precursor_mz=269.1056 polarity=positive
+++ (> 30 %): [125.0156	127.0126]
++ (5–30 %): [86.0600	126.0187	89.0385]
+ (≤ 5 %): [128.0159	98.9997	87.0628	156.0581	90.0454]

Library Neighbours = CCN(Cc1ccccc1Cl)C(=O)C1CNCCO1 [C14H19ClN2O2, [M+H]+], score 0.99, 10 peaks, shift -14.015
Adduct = [M+H]+
Formula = C13H17ClN2O2
Fragments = 125.0156 C7H6Cl+, 89.0385 C7H5+, 86.0600 C4H8NO+
Rdbe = 6
Smiles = CN(Cc1ccccc1Cl)C(=O)C1CNCCO1
Instrument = Bruker timsTOF Pro 2
Collision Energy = 40 eV
Ccs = 159.2
